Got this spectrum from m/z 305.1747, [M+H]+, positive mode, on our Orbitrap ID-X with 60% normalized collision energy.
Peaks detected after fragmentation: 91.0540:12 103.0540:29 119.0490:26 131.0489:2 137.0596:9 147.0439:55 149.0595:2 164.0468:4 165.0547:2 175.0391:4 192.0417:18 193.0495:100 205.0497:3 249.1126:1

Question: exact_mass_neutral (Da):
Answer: 304.1675
Question: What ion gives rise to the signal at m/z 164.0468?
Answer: C9H8O3+
Question: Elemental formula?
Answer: C18H24O4
Question: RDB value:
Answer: 7
Question: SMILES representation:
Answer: CCCCOc1ccc2c(C)cc(=O)oc2c1OCCCC
